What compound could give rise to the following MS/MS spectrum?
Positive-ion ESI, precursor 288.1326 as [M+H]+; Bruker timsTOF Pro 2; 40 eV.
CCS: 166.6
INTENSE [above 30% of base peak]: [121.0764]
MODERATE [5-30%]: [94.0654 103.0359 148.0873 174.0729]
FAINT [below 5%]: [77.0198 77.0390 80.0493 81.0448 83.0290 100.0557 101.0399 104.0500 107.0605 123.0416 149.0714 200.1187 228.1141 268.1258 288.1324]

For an [M+H]+ ion, the uncharged species has mass 288.1326 - 1.0073 = 287.1253 Da.
formula_candidates=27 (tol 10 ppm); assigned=C13H16F3N3O; error=+2.7 ppm; rdbe=6
Assigned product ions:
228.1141 C13H14N3O+, loss of F3H3
174.0729 C8H10F2NO+, loss of C5H7FN2
149.0714 C8H9N2O+, loss of C5H8F3N
148.0873 C8H10N3+, loss of C5H7F3O
121.0764 C7H9N2+, loss of C6H8F3NO
103.0359 C5H5F2+, loss of C8H12FN3O
94.0654 C6H8N+, loss of C7H9F3N2O
83.0290 C5H4F+, loss of C8H13F2N3O
77.0198 C3H3F2+, loss of C10H14FN3O
Matched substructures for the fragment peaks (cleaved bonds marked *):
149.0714 *C(=O)C1CCc2[nH]ncc2C1
121.0764 *C1CCc2[nH]ncc2C1
The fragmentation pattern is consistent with O=C(NCC1(C(F)(F)F)CC1)C1CCc2[nH]ncc2C1, formula C13H16F3N3O.
